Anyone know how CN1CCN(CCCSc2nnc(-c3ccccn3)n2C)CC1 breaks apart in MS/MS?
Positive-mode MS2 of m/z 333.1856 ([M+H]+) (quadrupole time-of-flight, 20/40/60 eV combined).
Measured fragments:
- (141.139 : 1.000)
- (333.186 : 0.572)
- (113.108 : 0.413)
- (233.087 : 0.228)
- (70.066 : 0.076)
- (98.084 : 0.058)
- (205.055 : 0.032)
- (105.045 : 0.031)
- (132.057 : 0.028)
CCS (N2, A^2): 178.3
